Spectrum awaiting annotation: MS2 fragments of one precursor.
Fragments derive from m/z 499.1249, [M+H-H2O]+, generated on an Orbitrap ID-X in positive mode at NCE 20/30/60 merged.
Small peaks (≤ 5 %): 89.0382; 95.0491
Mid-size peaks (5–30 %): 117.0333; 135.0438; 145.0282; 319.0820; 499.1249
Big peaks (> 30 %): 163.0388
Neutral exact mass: 516.1268
m/z 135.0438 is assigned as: C8H7O2+
Diagnostic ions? 163.0388 = caffeoyl acylium
Best-fit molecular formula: C25H24O12
Double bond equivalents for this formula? 14
What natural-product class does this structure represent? Shikimates and Phenylpropanoids / Phenylpropanoids (C6-C3)
Please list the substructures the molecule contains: carboxylic acid, ester, phenol, alcohol, benzene ring
Propose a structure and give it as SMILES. O=C(C=Cc1ccc(O)c(O)c1)OC1CC(O)(C(=O)O)CC(OC(=O)C=Cc2ccc(O)c(O)c2)C1O
So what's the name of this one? Dicaffeoylquinic acid
Most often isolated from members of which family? Asteraceae
